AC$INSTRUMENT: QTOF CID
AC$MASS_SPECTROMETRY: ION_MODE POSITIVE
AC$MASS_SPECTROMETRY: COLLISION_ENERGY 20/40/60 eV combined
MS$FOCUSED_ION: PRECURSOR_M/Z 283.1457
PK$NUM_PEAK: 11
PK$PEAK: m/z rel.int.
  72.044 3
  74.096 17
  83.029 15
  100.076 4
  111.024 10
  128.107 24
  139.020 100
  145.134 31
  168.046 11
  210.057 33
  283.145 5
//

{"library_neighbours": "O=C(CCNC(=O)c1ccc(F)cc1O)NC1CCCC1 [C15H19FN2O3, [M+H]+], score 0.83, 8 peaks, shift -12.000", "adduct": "[M+H]+", "neutral_mass": "282.1380", "formula": "C14H19FN2O3", "groups": "amide, phenol, benzene ring, aryl fluoride", "smiles": "CCN(CC)C(=O)CCNC(=O)c1ccc(F)cc1O", "name": "N,N-diethyl-3-[(4-fluoro-2-hydroxyphenyl)formamido]propanamide"}
